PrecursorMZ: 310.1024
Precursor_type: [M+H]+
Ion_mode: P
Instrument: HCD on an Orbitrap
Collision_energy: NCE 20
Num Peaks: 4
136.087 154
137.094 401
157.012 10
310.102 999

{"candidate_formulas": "C6H18ClF2N7OS (+0.4 ppm), C16H20ClNOS (-0.9 ppm), C10H19ClF3NO4 (-1.1 ppm), C14H16FN3O2S (+1.3 ppm), C9H11F4N7O (-3.2 ppm); 24 CHNOPSFCl formulas within 5 ppm", "formula": "C14H16FN3O2S", "fragments": "137.094 C7H11N3+; 136.087 C7H10N3+", "rdbe": "8", "smiles": "Cc1ccc(S(=O)(=O)Nc2c3c(nn2C)CCC3)c(F)c1"}
